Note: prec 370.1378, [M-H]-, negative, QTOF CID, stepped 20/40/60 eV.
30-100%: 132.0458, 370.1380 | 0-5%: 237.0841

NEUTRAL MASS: 371.1445
PRECURSOR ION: C20H18F2N3O2-
FRAGMENTS: 132.0458 C8H6NO-
FORMULA: C20H19F2N3O2
RDBE: 12
GROUPS: amide; tertiary amine; benzene ring; pyridine; pyrrolidine; furan; aryl fluoride
SMILES: Cc1ccc2oc(C(=O)NC3CCN(C)C3c3ccc(F)c(F)c3)cc2n1
NAME: N-[2-(3,4-difluorophenyl)-1-methylpyrrolidin-3-yl]-5-methylfuro[3,2-b]pyridine-2-carboxamide
